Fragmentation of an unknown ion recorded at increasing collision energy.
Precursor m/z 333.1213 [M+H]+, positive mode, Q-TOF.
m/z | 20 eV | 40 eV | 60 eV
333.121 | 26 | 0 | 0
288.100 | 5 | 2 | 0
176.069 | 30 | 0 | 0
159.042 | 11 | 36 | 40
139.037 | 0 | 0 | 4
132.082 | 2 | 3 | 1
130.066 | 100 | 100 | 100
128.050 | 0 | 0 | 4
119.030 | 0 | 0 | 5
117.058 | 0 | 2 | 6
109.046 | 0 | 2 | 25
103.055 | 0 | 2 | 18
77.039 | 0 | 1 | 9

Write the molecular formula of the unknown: C18H15F3N2O
Proposed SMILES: O=C(Cc1c[nH]c2ccccc12)NCc1cccc(C(F)(F)F)c1
What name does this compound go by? 2-(1H-indol-3-yl)-N-{[3-(trifluoromethyl)phenyl]methyl}acetamide
